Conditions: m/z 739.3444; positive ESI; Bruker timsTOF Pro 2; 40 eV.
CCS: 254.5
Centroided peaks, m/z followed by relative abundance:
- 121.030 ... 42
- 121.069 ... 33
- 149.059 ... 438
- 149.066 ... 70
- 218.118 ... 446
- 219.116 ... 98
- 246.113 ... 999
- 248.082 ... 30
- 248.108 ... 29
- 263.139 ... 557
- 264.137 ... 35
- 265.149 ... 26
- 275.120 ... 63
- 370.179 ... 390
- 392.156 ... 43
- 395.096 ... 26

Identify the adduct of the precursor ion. [2M+H]+. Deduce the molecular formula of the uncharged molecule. C20H23N3O4. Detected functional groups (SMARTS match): amide, benzene ring, pyridine, pyrrolidine. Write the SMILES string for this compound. CCOc1ccccc1C(=O)N1CCCC1C(=O)NCc1ccc(O)nc1.
